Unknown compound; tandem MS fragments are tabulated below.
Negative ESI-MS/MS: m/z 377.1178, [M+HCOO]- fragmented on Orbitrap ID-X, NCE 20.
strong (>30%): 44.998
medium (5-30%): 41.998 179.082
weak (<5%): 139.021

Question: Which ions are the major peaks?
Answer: 41.998 CNO-
Question: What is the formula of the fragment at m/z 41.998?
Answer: CNO-
Question: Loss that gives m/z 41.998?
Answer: C17H21NO4S
Question: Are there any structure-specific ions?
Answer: 41.998 = cyanate
Question: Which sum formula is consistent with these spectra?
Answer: C17H20N2O3S
Question: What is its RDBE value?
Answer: 9
Question: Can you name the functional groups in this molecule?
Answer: ketone; urea; benzene ring; thiophene
Question: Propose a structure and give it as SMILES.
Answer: c1cc(OCC)ccc1NC(=O)NCCc1ccc(C(C)=O)s1
